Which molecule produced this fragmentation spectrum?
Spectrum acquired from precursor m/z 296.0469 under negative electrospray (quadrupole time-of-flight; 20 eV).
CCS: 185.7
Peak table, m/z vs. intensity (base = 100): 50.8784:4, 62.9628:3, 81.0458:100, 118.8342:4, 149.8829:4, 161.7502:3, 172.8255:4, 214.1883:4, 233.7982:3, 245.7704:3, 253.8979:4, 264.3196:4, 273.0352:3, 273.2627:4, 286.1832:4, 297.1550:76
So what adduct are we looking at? [M-H]-
Elemental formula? C12H13Cl2N5
Please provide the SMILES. Cc1c(Cl)cc(NCc2nnnn2C2CC2)cc1Cl
